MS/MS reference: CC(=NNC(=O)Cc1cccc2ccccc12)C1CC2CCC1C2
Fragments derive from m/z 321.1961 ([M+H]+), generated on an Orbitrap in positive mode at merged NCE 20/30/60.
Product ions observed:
321.1963 332 C21H25N2O+
186.0911 79 C12H12NO+
141.0700 127 C11H9+
136.1117 999 C9H14N+
110.0597 42 C6H8NO+
108.0807 341 C7H10N+
95.0854 96 C7H11+
94.0651 169
93.0699 45 C7H9+
91.0543 64 C7H7+
70.0650 134 C4H8N+
67.0542 156 C5H7+
